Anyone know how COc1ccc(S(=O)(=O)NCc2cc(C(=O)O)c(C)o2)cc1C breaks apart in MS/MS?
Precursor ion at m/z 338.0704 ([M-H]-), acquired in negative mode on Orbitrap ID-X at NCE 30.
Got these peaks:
200.0380|1000[C8H10NO3S-]  81.0214|375  93.0340|336[C6H5O-]  230.1179|280  186.0223|235[C7H8NO3S-]  137.0238|215[C7H5O3-]  215.0945|131  185.0273|107[C8H9O3S-]  214.0866|52  185.0134|42  200.0719|36  338.0699|35[C15H16NO6S-]  107.0497|35[C7H7O-]  108.0449|24[C6H6NO-]
